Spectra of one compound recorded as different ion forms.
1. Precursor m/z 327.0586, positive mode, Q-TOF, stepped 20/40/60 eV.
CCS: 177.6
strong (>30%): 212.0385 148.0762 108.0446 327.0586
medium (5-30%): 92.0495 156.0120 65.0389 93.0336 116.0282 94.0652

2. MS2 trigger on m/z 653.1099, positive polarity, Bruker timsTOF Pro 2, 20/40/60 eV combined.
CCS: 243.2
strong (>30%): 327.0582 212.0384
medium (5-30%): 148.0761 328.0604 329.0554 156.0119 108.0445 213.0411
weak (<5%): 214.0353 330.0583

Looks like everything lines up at 326.0513 from 327.0586 as [M+H]+, 326.0513 from 653.1099 as [2M+H]+ neutral.
Question: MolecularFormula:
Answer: C12H14N4O3S2
Question: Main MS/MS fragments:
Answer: from the [M+H]+ precursor, 212.0385 C9H10NO3S+; 156.0120 C6H6NO2S+; 148.0762 C9H10NO+; 116.0282 C3H6N3S+; 92.0495 C6H6N+
Question: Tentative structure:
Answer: CCC(=O)Nc1ccc(S(=O)(=O)Nc2nnc(C)s2)cc1
